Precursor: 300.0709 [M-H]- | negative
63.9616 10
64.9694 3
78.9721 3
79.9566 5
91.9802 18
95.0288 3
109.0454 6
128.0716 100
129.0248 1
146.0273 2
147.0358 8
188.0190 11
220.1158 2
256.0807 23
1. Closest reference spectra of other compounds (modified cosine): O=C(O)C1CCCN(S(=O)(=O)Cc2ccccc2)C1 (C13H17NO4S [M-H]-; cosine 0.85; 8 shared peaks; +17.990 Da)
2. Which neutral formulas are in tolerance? C11H18F3NOS2 (0.0 ppm), C13H16FNO4S (-0.8 ppm), C10H17F2NO5S (-4.6 ppm), C13H13F2NO5 (+6.6 ppm); 44 CHNOPSFCl formulas within 10 ppm
3. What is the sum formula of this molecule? C13H16FNO4S
4. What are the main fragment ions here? 256.0807 C12H15FNO2S-; 188.0190 C7H7FNO2S-; 128.0716 C6H10NO2-; 91.9802 CH2NO2S-; 63.9616 O2S-
5. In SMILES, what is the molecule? O=C(O)C1CCCN(S(=O)(=O)Cc2cccc(F)c2)C1
6. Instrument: Bruker timsTOF Pro 2
7. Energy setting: 40 eV
8. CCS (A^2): 160.6
